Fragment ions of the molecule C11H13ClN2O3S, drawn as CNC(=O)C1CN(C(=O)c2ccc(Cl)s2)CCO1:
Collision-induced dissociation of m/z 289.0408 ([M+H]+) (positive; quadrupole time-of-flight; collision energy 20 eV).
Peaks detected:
[86.0602,42]
[143.0823,36]
[144.9517,100]
[171.0770,12]
[230.0039,10]
[289.0411,41]
Collision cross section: 157.4
